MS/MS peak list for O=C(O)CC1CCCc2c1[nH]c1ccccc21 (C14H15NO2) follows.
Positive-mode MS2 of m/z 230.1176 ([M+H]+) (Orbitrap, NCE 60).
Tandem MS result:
[53.0384, 7]
[128.0617, 9]
[129.0695, 5]
[130.0649, 25]
[143.0726, 8]
[143.0853, 11]
[154.0648, 8]
[155.0725, 24]
[156.0800, 5]
[168.0806, 62]
[170.0962, 100]
